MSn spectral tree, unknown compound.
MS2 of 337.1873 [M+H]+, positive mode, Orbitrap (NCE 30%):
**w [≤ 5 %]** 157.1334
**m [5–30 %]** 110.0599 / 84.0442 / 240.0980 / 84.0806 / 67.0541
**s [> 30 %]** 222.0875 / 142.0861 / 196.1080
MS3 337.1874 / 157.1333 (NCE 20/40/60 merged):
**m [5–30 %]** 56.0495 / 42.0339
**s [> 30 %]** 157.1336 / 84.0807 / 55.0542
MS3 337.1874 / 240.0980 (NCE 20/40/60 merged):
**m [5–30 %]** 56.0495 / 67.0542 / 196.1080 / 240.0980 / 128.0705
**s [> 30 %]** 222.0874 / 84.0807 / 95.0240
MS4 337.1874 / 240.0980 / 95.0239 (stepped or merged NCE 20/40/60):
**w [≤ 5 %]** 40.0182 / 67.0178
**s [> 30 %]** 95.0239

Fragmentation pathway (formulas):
C16H25N4O4+, minus C8H8N2O3 gives C8H17N2O+
1. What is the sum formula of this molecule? C16H24N4O4
2. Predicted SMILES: CC1CN(C(=O)N2CCC(n3ccc(C(=O)O)n3)CC2)CC(C)O1
